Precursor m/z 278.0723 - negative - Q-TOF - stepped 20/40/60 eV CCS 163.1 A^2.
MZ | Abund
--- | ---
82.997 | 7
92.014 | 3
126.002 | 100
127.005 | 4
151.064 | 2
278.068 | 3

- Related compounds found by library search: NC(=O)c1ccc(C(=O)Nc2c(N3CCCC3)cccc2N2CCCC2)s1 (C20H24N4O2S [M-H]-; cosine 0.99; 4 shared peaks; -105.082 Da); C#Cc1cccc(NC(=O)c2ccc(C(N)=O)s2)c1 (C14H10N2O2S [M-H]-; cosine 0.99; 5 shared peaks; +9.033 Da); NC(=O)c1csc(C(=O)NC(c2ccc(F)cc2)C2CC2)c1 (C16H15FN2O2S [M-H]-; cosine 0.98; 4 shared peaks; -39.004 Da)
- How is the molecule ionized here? [M-H]-
- So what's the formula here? C11H13N5O2S
- Which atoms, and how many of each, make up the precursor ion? C11H12N5O2S-
- Please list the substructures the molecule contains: amide, thiophene
- SMILES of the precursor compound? CCn1ncnc1CNC(=O)c1ccc(C(N)=O)s1
